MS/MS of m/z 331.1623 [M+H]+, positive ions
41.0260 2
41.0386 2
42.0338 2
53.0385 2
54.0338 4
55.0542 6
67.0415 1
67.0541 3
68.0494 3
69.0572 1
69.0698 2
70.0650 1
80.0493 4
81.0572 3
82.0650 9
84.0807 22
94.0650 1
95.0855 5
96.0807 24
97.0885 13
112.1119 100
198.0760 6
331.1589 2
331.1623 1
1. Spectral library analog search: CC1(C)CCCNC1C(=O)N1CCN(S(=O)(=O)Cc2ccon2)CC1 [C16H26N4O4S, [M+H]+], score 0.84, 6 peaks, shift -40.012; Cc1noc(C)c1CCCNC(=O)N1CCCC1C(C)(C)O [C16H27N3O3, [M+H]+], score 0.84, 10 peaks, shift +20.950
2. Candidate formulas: C16H21F3N2O2 (-1.5 ppm), C13H22N4O6 (+3.3 ppm), C8H24Cl2N10 (-3.7 ppm), C13H22F4N2O3 (-4.9 ppm); 22 CHNOPSFCl formulas within 5 ppm
3. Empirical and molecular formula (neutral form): C16H21F3N2O2
4. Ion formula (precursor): C16H22F3N2O2+
5. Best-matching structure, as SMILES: C1(C(=O)NCc2ccccc2OC(F)(F)F)NCCCC1(C)C
6. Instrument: Orbitrap ID-X, MSn scans merged into one pseudo-MS2
7. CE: NCE 20/30/40/60 merged
